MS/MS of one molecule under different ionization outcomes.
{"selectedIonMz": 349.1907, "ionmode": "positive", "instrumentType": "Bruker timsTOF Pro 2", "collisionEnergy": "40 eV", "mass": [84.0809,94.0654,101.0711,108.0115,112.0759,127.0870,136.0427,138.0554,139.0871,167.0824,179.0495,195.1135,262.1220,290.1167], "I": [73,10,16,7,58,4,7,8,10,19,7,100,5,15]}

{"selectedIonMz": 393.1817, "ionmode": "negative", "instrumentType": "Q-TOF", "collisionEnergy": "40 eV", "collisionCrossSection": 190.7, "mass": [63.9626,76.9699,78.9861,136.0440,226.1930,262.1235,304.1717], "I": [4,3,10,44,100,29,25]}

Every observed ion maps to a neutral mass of 348.1834 from 349.1907 as [M+H]+; 348.1835 from 393.1817 as [M+HCOO]-.
Q: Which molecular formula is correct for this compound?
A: C14H28N4O4S
Q: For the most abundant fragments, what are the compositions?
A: from the [M+H]+ precursor, 195.1135 C10H15N2O2+; 167.0824 C8H11N2O2+; 112.0759 C6H10NO+; 101.0711 C4H9N2O+; 84.0809 C5H10N+
Q: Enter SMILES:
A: CC(C)N(CCCNC(=O)C1CCCN(C(N)=O)C1)S(C)(=O)=O
